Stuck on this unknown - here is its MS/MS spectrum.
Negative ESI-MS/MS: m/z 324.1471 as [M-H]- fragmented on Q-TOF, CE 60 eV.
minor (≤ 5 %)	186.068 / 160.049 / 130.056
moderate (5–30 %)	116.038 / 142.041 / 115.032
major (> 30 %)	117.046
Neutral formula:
C17H19N5O2
List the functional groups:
amide; benzene ring; imidazole; pyrazole
Name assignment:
N-[(2R,3S)-2-(1-methyl-1H-pyrazol-4-yl)oxan-3-yl]-1H-1,3-benzodiazole-4-carboxamide
2D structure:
Cn1cc(C2OCCCC2NC(=O)c2cccc3[nH]cnc23)cn1
